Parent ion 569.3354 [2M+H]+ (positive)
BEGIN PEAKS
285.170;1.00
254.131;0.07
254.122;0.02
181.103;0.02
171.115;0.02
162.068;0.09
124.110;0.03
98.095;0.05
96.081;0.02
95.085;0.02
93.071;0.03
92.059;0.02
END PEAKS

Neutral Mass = 284.1637
Formula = C16H20N4O
Smiles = CN1C2CCC1CC(N(C)C(=O)c1cnccc1C#N)C2
Instrument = Bruker timsTOF Pro 2
Collision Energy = 20/40/60 eV combined
Ccs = 235.5
